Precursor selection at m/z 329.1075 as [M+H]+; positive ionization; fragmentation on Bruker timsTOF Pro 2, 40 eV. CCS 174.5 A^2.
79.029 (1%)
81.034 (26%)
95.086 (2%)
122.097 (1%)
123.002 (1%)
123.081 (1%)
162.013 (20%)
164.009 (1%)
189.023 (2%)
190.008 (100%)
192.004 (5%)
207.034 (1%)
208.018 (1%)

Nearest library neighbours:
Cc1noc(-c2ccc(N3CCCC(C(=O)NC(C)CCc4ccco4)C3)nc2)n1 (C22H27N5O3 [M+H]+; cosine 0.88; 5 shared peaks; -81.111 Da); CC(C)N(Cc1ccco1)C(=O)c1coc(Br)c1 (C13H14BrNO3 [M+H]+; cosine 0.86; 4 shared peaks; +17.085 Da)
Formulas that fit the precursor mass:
C11H20O11 (-1.0 ppm), C16H16N4O2S (+2.5 ppm), C12H16N4O7 (-5.1 ppm), C18H14F2N2O2 (-6.4 ppm), C19H18FO2P (-8.0 ppm); 75 CHNOPSFCl formulas within 10 ppm
Predicted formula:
C16H16N4O2S
Elemental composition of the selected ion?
C16H17N4O2S+
Fragment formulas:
190.008 C8H4N3OS+; 162.013 C7H4N3S+; 81.034 C5H5O+
Functional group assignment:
amide, furan, thiazole, pyrimidine
2D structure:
CC(CCc1ccco1)NC(=O)c1csc(-c2ncccn2)n1
